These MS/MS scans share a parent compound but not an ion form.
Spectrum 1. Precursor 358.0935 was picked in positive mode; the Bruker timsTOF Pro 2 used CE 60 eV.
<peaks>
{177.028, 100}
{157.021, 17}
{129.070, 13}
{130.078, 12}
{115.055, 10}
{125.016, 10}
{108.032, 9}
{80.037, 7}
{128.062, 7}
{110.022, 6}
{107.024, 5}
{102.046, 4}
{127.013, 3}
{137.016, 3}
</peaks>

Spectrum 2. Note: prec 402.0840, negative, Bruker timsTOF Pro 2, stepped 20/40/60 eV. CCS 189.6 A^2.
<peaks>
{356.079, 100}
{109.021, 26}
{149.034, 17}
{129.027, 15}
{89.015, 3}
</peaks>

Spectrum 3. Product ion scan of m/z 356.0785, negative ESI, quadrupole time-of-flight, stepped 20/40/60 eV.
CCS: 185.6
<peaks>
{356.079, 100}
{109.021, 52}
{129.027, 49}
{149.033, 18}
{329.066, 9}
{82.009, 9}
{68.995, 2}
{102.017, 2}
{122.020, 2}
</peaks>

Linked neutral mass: 357.0862 from 358.0935 as [M+H]+; 357.0858 from 402.0840 as [M+HCOO]-; 357.0858 from 356.0785 as [M-H]-
formula: C16H15ClF3N3O
fragments: from the [M+HCOO]- precursor, 356.079 C16H14ClF3N3O-, 149.034 C5H4F3N2-, 129.027 C5H3F2N2-, 109.021 C5H2FN2-
smiles: O=C(NCC1(c2cccc(Cl)c2)CC1)c1cnn(CC(F)(F)F)c1
